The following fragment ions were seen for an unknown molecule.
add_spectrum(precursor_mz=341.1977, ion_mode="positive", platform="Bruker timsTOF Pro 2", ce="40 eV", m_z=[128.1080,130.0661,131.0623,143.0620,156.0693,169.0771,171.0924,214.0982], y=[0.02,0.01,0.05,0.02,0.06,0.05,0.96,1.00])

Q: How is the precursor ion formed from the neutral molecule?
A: [M+H]+
Q: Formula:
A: C19H24N4O2
Q: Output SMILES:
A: C(NC(=O)N1CCC2(CCOC2)C1)c1nc2ccccc2n1C1CC1
